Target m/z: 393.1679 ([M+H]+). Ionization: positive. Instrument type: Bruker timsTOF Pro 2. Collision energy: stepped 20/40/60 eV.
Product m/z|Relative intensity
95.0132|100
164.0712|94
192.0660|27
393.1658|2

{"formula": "C20H20N6O3", "fragments": "192.0660 C10H10NO3+, 164.0712 C9H10NO2+, 95.0132 C5H3O2+", "smiles": "O=C(Nc1cccc(-c2nnnn2C2CC2)c1)C1CCCN1C(=O)c1ccco1", "name": "(2S)-N-[3-(1-cyclopropyl-1H-1,2,3,4-tetrazol-5-yl)phenyl]-1-(furan-2-carbonyl)pyrrolidine-2-carboxamide"}
